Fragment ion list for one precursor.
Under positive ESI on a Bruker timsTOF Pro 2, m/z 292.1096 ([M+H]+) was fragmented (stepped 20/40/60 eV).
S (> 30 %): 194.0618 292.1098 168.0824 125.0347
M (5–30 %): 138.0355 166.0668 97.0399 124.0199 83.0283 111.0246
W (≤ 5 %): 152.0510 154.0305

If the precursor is [M+H]+, then M = 292.1096 - 1.0073 = 291.1023 Da.
Accurate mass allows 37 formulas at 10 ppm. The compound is C14H14FN3O3 (+1.4 ppm, 9 rings plus double bonds).
Candidate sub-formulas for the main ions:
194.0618 C10H9FNO2+, loss of C4H6N2O
168.0824 C9H11FNO+, loss of C5H4N2O2
166.0668 C9H9FNO+, loss of C5H6N2O2
138.0355 C7H5FNO+, loss of C7H10N2O2
125.0347 C5H5N2O2+, loss of C9H10FNO
124.0199 C6H3FNO+, loss of C8H12N2O2
111.0246 C6H4FO+, loss of C8H11N3O2
97.0399 C4H5N2O+, loss of C10H10FNO2
83.0283 C5H4F+, loss of C9H11N3O3
Bond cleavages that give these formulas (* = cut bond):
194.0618 *C(=O)N1CC(C)Oc2c(F)cccc21
168.0824 *N1CC(C)Oc2c(F)cccc21
166.0668 *N1CC(C)Oc2c(F)cccc21
125.0347 *C(=O)Cc1nnc(C)o1
Structure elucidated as Cc1nnc(CC(=O)N2CC(C)Oc3c(F)cccc32)o1; its formula is C14H14FN3O3.
